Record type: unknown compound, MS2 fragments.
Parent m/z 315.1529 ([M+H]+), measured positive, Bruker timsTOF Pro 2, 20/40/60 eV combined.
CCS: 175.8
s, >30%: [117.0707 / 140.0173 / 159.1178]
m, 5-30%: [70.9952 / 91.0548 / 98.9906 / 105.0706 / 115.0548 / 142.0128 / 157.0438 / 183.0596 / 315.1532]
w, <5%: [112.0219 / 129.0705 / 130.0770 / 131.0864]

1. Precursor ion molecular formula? C18H23N2OS+
2. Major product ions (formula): 159.1178 C12H15+, 140.0173 C6H6NOS+, 117.0707 C9H9+
3. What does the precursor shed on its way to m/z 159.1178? C6H8N2OS
4. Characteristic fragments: 91.0548 = benzyl/tropylium
5. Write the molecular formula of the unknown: C18H22N2OS
6. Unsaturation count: 9
7. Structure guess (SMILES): Cc1nc(C(=O)N2C(C)CC(c3ccccc3)C2C)c(C)s1
